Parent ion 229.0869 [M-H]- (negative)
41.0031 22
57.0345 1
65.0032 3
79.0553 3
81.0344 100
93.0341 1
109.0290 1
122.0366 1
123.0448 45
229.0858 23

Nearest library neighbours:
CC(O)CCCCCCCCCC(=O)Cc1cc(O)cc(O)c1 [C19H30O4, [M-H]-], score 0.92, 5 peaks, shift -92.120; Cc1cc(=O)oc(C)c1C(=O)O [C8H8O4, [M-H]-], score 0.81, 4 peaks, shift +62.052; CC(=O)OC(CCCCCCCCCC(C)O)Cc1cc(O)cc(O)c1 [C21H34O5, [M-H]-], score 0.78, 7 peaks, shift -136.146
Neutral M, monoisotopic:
230.0943
Provide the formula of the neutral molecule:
C14H14O3
MS2 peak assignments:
123.0448 C7H7O2-; 81.0344 C5H5O-
How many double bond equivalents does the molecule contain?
8
What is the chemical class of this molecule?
Phenylpropanoids and polyketides / Stilbenes
Which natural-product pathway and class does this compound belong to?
Shikimates and Phenylpropanoids / Stilbenoids
Anyone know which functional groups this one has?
phenol, benzene ring
2D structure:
Oc1ccc(CCc2cc(O)cc(O)c2)cc1
Common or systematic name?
Dihydroresveratrol
Instrument:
Orbitrap ID-X, MSn scans merged into one pseudo-MS2
Energy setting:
stepped or merged NCE 20/30/40/60
